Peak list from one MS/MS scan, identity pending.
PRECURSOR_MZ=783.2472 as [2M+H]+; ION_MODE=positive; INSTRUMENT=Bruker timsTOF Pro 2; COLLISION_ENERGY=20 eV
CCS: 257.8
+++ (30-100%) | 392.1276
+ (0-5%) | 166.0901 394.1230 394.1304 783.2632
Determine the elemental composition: C18H21N3O5S. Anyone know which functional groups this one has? sulfonamide; urea; benzene ring. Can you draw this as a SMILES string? CC(NC(=O)NCCc1ccc2c(c1)OCO2)c1cccc(S(N)(=O)=O)c1. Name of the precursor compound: 3-[2-(1,3-dioxaindan-5-yl)ethyl]-1-[1-(3-sulfamoylphenyl)ethyl]urea.
